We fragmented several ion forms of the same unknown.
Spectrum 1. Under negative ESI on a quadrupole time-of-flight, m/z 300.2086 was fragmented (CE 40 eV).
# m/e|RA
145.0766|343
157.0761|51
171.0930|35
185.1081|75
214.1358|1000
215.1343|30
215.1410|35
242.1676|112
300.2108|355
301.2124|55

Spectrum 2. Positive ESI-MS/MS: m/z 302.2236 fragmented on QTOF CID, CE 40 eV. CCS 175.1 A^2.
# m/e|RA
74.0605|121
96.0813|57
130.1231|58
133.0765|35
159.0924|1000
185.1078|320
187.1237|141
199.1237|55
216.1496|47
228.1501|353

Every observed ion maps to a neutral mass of 301.2159 from 300.2086 as [M-H]-, 301.2163 from 302.2236 as [M+H]+.
1. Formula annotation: C18H27N3O
2. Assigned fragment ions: from the [M-H]- precursor, 242.1676 C15H20N3-; 214.1358 C13H16N3-; 185.1081 C12H13N2-; 157.0761 C10H9N2-; 145.0766 C9H9N2-
3. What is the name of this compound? 2-methyl-4-[3-(5-methyl-1H-1,3-benzodiazol-2-yl)piperidin-1-yl]butan-2-ol
4. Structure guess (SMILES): CC(C)(O)CCN1CCCC(c2nc3cc(C)ccc3[nH]2)C1
